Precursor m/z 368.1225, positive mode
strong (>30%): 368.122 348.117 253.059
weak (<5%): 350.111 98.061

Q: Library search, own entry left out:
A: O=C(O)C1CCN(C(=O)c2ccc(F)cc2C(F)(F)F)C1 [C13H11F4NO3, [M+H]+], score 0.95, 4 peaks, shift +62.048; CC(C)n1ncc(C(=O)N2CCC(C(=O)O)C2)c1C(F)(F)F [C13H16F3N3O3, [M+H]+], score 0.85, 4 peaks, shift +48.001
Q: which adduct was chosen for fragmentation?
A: [M+H]+
Q: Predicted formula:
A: C17H16F3N3O3
Q: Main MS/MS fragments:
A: 348.117 C17H16F2N3O3+; 253.059 C12H8F3N2O+
Q: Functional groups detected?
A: carboxylic acid; amide; benzene ring; pyrrolidine; pyrazole; trifluoromethyl
Q: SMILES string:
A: Cc1ccccc1-n1ncc(C(=O)N2CCC(C(=O)O)C2)c1C(F)(F)F
Q: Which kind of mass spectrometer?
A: Bruker timsTOF Pro 2
Q: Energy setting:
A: 20 eV
Q: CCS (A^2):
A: 178.6
